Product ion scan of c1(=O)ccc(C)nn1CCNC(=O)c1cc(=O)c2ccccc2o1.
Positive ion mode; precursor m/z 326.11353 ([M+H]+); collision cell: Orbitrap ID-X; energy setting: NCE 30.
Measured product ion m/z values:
intense:
216.06566 [C12H10NO3+]
moderate:
111.05505 [C5H7N2O+]; 137.07071 [C7H9N2O+]
faint:
173.02318 [C10H5O3+]; 326.11337 [C17H16N3O4+]
